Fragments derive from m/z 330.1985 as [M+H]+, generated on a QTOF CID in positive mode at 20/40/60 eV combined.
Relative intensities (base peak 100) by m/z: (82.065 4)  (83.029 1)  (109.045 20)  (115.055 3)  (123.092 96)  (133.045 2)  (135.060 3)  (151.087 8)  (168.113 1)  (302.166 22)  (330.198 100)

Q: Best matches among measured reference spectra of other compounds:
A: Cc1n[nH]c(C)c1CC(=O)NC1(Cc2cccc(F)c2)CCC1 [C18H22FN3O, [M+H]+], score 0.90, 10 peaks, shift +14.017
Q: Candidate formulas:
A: C10H27N5O7 (+0.5 ppm), C19H24FN3O (+2.7 ppm), C9H25F2N9S (-2.9 ppm), C13H26F3N3O3 (-4.3 ppm), C16H28FN3OS (-7.6 ppm); 25 CHNOPSFCl formulas within 10 ppm
Q: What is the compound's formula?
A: C19H24FN3O
Q: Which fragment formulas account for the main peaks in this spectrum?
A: 302.166 C17H21FN3O+, 151.087 C8H11N2O+, 123.092 C7H11N2+, 109.045 C7H6F+, 82.065 C5H8N+
Q: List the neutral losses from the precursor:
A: C2H4 (ethylene) to 302.166
Q: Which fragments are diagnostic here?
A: 109.045 = fluorobenzyl
Q: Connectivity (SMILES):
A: Cc1nn(C)c(C)c1CC(=O)NCC1(c2ccc(F)cc2)CCC1
